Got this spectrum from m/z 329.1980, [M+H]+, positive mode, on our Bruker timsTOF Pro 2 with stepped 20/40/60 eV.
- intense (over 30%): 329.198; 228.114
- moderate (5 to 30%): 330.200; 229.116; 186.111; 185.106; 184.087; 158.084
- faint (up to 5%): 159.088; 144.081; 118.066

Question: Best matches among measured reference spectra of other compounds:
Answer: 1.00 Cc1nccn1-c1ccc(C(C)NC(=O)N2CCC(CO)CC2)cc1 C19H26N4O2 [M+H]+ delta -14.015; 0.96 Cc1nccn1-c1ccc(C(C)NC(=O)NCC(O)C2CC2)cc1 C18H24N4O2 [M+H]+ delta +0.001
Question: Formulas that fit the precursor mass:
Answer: C11H24N10S (+0.3 ppm), C18H24N4O2 (+2.4 ppm), C11H29FN6S2 (+8.6 ppm); 30 CHNOPSFCl formulas within 10 ppm
Question: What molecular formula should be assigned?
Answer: C18H24N4O2
Question: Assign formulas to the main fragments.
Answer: 228.114 C13H14N3O+; 184.087 C11H10N3+; 158.084 C10H10N2+; 118.066 C8H8N+
Question: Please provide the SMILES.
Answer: N(C(=O)N1CCCC1CO)C(C)c1ccc(-n2ccnc2C)cc1
